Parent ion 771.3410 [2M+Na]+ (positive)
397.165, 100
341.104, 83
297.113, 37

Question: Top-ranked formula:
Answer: C19H23FN4O3
Question: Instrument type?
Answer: Bruker timsTOF Pro 2
Question: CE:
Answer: 40 eV
Question: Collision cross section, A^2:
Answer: 277.6
